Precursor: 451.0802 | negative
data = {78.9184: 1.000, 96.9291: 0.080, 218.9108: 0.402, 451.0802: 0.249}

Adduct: [M-H]-
Formula: C19H25BrN4O2S
Fragments: 78.9184 Br-
Groups: tertiary amine; sulfonamide; benzene ring; pyridine; piperazine; aryl bromide
Smiles: CCN1CCN(C(CNS(=O)(=O)c2ccc(Br)cc2)c2cccnc2)CC1
Instrument: Orbitrap ID-X, MSn scans merged into one pseudo-MS2
Collision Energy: NCE 20/40/45/60 merged
